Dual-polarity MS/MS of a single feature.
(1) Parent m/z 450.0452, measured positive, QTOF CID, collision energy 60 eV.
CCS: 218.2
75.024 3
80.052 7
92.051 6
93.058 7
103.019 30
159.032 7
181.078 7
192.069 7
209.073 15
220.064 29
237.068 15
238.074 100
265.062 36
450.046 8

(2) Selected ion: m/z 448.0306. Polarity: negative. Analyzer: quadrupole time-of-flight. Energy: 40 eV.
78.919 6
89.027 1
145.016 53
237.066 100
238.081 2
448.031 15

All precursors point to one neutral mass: 449.0379 from 450.0452 as [M+H]+, 449.0379 from 448.0306 as [M-H]-.
1. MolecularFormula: C22H16BrN3O3
2. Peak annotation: from the [M-H]- precursor, 237.066 C14H9N2O2-; 145.016 C8H3NO2-; 78.919 Br-
3. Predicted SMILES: O=C1c2cc(C(=O)Nc3ccc(Br)c(C)c3)ccc2C(=O)N1Cc1ccncc1
